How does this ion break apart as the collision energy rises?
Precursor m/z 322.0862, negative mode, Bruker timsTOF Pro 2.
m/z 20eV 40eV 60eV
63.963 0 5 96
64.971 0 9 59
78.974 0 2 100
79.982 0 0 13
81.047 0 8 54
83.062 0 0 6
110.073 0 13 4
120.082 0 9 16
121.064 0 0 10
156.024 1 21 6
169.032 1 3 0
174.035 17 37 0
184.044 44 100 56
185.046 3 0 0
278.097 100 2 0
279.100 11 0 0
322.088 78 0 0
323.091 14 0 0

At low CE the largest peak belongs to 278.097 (C13H16N3O2S-); by high CE, 78.974 (HNO2S-) is largest.
PRECURSOR_TYPE: [M-H]-
Can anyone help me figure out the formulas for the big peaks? 278.097 C13H16N3O2S-; 184.044 C8H10NO2S-; 174.035 C5H8N3O2S-; 156.024 C5H6N3OS-; 110.073 C5H8N3-; 81.047 C4H5N2-; 79.982 H2NO2S-; 78.974 HNO2S-
What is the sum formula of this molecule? C14H17N3O4S
Please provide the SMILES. Cc1cc(C(=O)O)cc(S(=O)(=O)NCc2cnn(C)c2)c1C
What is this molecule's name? 3,4-dimethyl-5-{[(1-methyl-1H-pyrazol-4-yl)methyl]sulfamoyl}benzoic acid
